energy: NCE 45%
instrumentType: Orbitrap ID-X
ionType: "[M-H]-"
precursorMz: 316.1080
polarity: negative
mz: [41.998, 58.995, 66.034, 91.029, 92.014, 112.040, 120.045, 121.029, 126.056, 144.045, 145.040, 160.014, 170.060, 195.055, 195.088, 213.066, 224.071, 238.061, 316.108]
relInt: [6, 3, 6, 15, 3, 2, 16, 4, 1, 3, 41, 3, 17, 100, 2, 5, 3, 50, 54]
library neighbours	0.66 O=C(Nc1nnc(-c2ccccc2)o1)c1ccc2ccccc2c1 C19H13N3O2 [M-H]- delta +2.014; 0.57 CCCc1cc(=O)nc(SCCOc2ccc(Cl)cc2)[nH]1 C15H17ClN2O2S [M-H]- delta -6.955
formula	C19H15N3O2
neutral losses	C6H6 (benzene) to 238.061
rdbe	14
smiles	c1ccc(C(=O)Nc2cccc(NC(=O)c3ccccc3)n2)cc1
name	N-(6-benzamidopyridin-2-yl)benzamide
